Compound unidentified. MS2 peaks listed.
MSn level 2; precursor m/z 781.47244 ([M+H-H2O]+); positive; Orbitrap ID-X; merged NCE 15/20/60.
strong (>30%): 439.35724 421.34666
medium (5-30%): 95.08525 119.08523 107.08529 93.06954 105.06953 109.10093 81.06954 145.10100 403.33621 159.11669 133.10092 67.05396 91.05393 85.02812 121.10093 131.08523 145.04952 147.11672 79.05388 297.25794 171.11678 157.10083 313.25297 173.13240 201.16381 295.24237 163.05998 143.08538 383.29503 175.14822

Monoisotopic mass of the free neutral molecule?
798.4766
Precursor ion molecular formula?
C42H69O13+
Interpreted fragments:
439.35724 C30H47O2+, 421.34666 C30H45O+, 119.08523 C9H11+, 107.08529 C8H11+, 95.08525 C7H11+
m/z 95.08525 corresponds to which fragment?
C7H11+
What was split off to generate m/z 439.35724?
C12H22O11
Deduce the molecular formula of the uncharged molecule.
C42H70O14
From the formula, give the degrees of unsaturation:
8
What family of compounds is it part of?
Lipids and lipid-like molecules > Steroids and steroid derivatives > Steroidal glycosides
Which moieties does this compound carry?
alcohol, glycoside, steroid-type tetracycle
Please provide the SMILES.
C123CC14CCC1(C)C(C(CO)CCC=C(C)COC5OC(CO)C(O)C(O)C5O)CCC1(C)C4CCC2C(C)(C)C(OC1OC(CO)C(O)C(O)C1O)CC3O
What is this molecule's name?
(24Z)-26-(Hexopyranosyloxy)-1,21-dihydroxy-9,19-cyclolanost-24-en-3-yl hexopyranoside
